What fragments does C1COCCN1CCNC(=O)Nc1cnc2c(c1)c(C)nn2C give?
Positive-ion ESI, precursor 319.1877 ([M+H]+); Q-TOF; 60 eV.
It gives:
mz,intensity
70.065,13
93.045,9
114.092,45
119.024,22
119.048,9
121.040,8
134.072,100
148.051,18
161.083,76
174.054,13
189.077,46
232.120,8
